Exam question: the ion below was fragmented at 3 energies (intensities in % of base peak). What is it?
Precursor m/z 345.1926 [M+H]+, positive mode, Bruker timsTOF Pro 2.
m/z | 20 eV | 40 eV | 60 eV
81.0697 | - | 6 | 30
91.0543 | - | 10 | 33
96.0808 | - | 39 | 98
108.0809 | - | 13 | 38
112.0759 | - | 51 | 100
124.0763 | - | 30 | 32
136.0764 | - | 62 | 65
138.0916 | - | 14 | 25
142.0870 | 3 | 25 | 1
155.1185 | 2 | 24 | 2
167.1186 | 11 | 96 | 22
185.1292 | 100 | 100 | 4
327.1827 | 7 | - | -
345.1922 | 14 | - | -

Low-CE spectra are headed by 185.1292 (C9H17N2O2+); high-CE spectra are headed by 112.0759 (C6H10NO+).
What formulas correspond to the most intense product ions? 185.1292 C9H17N2O2+, 167.1186 C9H15N2O+, 155.1185 C8H15N2O+, 142.0870 C7H12NO2+, 138.0916 C8H12NO+, 136.0764 C8H10NO+, 124.0763 C7H10NO+, 112.0759 C6H10NO+
So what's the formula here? C18H24N4O3
Proposed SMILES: c1(CN2CCCC(O)(CC(=O)NC)C2)nc(Cc2ccccc2)no1
